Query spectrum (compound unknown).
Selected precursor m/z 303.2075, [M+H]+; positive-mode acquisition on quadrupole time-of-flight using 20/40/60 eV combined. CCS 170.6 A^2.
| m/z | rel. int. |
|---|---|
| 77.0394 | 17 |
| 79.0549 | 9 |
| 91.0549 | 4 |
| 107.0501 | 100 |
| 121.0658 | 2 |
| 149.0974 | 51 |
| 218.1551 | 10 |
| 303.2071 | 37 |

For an [M+H]+ ion, the uncharged species has mass 303.2075 - 1.0073 = 302.2002 Da.
Mass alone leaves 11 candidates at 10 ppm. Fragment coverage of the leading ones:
C18H26N2O2 +2.6 ppm, 100%
C13H27ClN6 +5.5 ppm, 84%
C11H23FN8O +7.7 ppm, 100%
Equal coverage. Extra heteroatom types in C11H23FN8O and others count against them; C18H26N2O2 stands (+2.6 ppm, RDBE 7).
Fragment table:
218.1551 C14H20NO+, loss of C4H7NO
149.0974 C10H13O+, loss of C8H14N2O
107.0501 C7H7O+, loss of C11H20N2O
91.0549 C7H7+, loss of C11H20N2O2; benzyl/tropylium
79.0549 C6H7+, loss of C12H20N2O2
77.0394 C6H5+, loss of C12H22N2O2; phenyl
These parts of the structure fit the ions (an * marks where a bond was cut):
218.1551 *C1CCCN1Cc1ccccc1OC(C)C
149.0974 *Cc1ccccc1OC(C)C
107.0501 *Cc1ccccc1O*
91.0549 *Cc1ccccc1*
So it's CC(C)Oc1ccccc1CN1CCCC1C(=O)NC1CC1, which fits C18H26N2O2.
